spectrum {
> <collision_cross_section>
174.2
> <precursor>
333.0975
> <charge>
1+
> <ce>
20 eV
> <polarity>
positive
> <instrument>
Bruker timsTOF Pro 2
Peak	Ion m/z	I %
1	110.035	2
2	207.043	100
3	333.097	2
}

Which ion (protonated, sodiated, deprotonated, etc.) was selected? [M+H]+. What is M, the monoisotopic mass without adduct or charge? 332.0896. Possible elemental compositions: C13H12F4N4O2 (+1.8 ppm), C8H13ClF4N8 (+4.3 ppm), C11H25O5PS2 (+6.4 ppm), C8H15F3N6O3S (+7.2 ppm), C11H20F3N2O2PS (-9.9 ppm); 86 CHNOPSFCl formulas within 10 ppm. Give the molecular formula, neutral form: C13H12F4N4O2. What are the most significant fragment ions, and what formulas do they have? 207.043 C9H7F4O+. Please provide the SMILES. COc1ccc(C(NC(=O)Nc2cc[nH]n2)C(F)(F)F)cc1F.
